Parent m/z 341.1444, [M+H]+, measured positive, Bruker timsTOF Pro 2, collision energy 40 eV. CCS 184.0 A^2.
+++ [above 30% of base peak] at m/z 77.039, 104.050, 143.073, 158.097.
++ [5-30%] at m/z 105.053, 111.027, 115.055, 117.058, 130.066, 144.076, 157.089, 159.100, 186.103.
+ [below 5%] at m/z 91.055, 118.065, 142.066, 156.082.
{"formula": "C18H20N4OS", "smiles": "CC(C(=O)NC(C)(C)c1cn(-c2ccccc2)nn1)c1cccs1"}
